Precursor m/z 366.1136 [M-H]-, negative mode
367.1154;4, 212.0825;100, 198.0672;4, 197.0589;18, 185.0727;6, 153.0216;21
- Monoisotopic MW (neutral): 367.1200
- Formula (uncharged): C19H18ClN5O
- Key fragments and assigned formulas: 212.0825 C12H10N3O-; 198.0672 C11H8N3O-; 185.0727 C11H9N2O-; 153.0216 C7H6ClN2-
- DBE: 13
- Anyone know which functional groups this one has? amide; benzene ring; pyrazole; pyrimidine; aryl chloride
- Suggested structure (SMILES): Cc1ccc(-c2ccnn2C)cc1NC(=O)c1nc(C2CC2)ncc1Cl
- Instrument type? Bruker timsTOF Pro 2
- CE: 40 eV
- Collision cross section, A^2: 205.1
